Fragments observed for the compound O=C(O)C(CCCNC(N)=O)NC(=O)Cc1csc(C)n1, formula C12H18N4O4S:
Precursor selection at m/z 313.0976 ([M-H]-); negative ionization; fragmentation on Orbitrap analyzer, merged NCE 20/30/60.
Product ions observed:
131.0815=1.00 <C5H11N2O2-> / 174.0870=0.20 <C6H12N3O3-> / 270.0898=0.17 <C11H16N3O3S-> / 41.9979=0.03 <CNO-> / 313.0955=0.03 <C12H17N4O4S-> / 70.9953=0.02
